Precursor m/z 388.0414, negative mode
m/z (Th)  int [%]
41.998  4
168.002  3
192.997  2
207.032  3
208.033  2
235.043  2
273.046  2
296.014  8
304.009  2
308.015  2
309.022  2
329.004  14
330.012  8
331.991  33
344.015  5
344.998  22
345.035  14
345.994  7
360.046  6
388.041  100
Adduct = [M-H]-
Candidate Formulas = C7H16ClF4N7OS2 (+1.1 ppm), C19H14Cl2FN3O (-2.9 ppm), C11H13FN7O4PS (+4.0 ppm); 92 CHNOPSFCl formulas within 5 ppm
Formula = C19H14Cl2FN3O
Class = Alkaloids and derivatives > Harmala alkaloids
Smiles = CC1Cc2c([nH]c3cc(Cl)c(F)cc23)C2(N1)C(=O)Nc1ccc(Cl)cc12
Name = Cipargamin
Instrument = Orbitrap ID-X, MSn scans merged into one pseudo-MS2
Collision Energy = NCE 20/40/45/60 merged
